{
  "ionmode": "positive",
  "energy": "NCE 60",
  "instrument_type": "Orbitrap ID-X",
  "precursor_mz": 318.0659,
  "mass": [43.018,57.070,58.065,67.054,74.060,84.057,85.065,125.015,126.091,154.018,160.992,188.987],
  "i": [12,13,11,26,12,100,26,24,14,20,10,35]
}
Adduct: [M+H]+
Formula: C14H17Cl2NO3
Smiles: CC(Oc1ccc(Cl)cc1Cl)C(=O)NCC1CCCO1
